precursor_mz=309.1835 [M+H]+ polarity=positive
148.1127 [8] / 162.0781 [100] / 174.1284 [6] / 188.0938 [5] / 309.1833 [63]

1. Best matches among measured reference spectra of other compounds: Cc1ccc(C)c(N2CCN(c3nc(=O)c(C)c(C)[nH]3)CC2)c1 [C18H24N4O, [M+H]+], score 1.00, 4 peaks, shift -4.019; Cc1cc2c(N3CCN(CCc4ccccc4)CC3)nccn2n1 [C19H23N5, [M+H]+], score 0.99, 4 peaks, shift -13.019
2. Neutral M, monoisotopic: 308.1749
3. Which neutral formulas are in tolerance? C14H21FN6O (+0.4 ppm), C15H29ClO4 (+2.6 ppm), C17H20N6 (+4.1 ppm), C12H26FN4O2P (-4.9 ppm), C16H27F3S (-7.6 ppm); 23 CHNOPSFCl formulas within 10 ppm
4. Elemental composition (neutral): C17H20N6
5. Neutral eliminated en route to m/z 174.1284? C5H5N5
6. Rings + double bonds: 11
7. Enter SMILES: Cc1cccc(N2CCN(c3nccn4cnnc34)CC2)c1C
8. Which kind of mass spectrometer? Bruker timsTOF Pro 2
9. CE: 20 eV
